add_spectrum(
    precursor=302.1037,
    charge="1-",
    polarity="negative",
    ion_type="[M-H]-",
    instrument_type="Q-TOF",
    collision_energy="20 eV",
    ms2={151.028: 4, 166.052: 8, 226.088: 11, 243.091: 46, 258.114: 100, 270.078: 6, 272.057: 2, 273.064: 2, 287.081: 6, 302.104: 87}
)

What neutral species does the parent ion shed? CH4O (methanol) to 270.078, CO2 (carbon dioxide) to 258.114. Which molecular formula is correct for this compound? C16H17NO5. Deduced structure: CCCc1occc1C(=O)Nc1ccc(C(=O)O)cc1OC.
